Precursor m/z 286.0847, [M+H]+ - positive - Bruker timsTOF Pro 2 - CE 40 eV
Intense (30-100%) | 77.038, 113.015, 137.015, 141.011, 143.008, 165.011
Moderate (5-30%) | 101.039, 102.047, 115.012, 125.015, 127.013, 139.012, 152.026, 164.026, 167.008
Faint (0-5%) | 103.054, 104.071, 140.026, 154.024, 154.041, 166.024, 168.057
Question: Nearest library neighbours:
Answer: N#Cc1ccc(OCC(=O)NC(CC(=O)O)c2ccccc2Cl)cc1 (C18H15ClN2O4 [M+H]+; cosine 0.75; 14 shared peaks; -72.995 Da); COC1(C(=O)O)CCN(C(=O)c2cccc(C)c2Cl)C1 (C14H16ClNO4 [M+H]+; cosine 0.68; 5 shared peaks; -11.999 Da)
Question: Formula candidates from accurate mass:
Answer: C12H8FN7O (0.0 ppm), C13H16ClNO4 (+2.2 ppm), C14H12ClN5 (-2.5 ppm), C7H8F5N7 (+4.5 ppm); 37 CHNOPSFCl formulas within 10 ppm
Question: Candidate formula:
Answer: C13H16ClNO4
Question: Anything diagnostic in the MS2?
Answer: 125.015 = chlorobenzyl, 77.038 = phenyl
Question: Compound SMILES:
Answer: CCOCC(=O)NC(CC(=O)O)c1ccccc1Cl
Question: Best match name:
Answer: 3-(2-chlorophenyl)-3-(2-ethoxyacetamido)propanoic acid
